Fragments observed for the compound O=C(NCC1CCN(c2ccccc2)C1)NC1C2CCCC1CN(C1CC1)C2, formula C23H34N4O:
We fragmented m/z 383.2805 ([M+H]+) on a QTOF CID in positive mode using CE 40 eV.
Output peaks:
#m/z	Rel. Int.
95.086	0.03
158.097	0.08
160.112	0.14
164.144	0.24
165.103	0.04
177.139	0.07
203.118	0.49
207.149	1.00
CCS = 188.5
